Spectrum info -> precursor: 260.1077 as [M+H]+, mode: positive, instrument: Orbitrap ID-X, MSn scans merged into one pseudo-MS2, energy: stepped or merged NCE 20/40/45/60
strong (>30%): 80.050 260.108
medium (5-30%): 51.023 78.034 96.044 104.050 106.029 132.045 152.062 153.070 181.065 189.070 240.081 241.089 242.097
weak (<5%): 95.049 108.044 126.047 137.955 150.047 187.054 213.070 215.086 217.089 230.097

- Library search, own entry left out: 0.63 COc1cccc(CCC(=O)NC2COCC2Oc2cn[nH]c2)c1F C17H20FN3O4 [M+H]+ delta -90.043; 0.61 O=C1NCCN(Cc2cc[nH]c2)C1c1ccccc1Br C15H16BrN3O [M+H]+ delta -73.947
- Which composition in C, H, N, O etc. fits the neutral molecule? C18H13NO
- Label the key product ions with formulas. 242.097 C18H12N+, 153.070 C12H9+, 152.062 C12H8+, 132.045 C8H6NO+, 80.050 C5H6N+
- SMILES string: O=C(C=Cc1ccc2ccccc2c1)c1cccnc1
